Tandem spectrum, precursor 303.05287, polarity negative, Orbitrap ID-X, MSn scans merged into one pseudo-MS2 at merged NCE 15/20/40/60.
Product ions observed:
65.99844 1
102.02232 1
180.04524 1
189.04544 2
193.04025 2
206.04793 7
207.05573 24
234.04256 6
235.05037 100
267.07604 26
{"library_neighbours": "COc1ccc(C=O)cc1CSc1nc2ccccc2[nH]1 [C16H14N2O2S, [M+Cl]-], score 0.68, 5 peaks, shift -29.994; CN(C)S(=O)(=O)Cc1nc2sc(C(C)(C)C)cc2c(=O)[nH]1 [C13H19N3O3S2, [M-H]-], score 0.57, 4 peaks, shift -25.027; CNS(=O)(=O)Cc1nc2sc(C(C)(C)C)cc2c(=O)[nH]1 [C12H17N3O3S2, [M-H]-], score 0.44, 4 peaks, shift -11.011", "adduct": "[M+Cl]-", "formula": "C15H12N2O3", "fragments": "267.07604 C15H11N2O3-; 235.05037 C14H7N2O2-; 234.04256 C14H6N2O2-; 207.05573 C13H7N2O-; 206.04793 C13H6N2O-", "groups": "ester, methoxy, benzene ring, pyridine", "name": "methyl 1-oxo-4-(1H-pyrrol-2-yl)-2H-isoquinoline-3-carboxylate", "smiles": "COC(=O)c1[nH]c(=O)c2ccccc2c1-c1ccc[nH]1"}
